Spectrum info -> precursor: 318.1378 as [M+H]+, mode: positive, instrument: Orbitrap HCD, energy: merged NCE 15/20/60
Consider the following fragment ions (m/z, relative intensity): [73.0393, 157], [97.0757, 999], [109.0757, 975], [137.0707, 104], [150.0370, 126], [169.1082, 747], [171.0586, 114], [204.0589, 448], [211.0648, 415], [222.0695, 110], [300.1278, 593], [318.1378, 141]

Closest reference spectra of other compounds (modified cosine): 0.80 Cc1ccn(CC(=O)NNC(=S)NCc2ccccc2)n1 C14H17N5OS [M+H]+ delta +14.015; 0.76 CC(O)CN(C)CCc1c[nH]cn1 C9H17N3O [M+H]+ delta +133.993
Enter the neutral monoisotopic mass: 317.1310
What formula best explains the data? C15H19N5OS
Formula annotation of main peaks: 169.1082 C7H13N4O+; 109.0757 C6H9N2+; 97.0757 C5H9N2+
Groups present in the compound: amide; aniline nitrogen; benzene ring; pyrazole
Structure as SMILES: Cc1cccc(NC(=S)NNC(=O)Cn2nc(C)cc2C)c1
Name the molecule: 2-[(3,5-dimethyl-1H-pyrazol-1-yl)acetyl]-N-(3-methylphenyl)hydrazinecarbothioamide
